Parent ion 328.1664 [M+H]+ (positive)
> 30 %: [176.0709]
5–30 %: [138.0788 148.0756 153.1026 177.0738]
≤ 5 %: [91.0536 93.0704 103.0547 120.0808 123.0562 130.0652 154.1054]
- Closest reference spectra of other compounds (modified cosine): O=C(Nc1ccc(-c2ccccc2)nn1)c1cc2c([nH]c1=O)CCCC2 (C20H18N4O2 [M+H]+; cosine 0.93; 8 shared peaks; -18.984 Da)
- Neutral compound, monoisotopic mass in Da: 327.1583
- Formulas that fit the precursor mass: C18H21N3O3 (+2.5 ppm), C13H21F4N3O2 (+6.5 ppm), C14H27ClFNO4 (-6.5 ppm), C18H24ClF2N (+7.9 ppm); 36 CHNOPSFCl formulas within 10 ppm
- Which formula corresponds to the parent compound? C18H21N3O3
- Product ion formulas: 176.0709 C10H10NO2+; 153.1026 C8H13N2O+; 148.0756 C9H10NO+; 138.0788 C7H10N2O+; 120.0808 C8H10N+
- Loss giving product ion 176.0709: C8H12N2O
- Structure, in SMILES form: CCN(C(=O)c1cc2c([nH]c1=O)CCCC2)c1ccc(OC)nc1
- Compound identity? N-ethyl-N-(6-methoxypyridin-3-yl)-2-oxo-1,2,5,6,7,8-hexahydroquinoline-3-carboxamide
- Which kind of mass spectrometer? Bruker timsTOF Pro 2
- CE: 40 eV
- CCS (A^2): 175.8
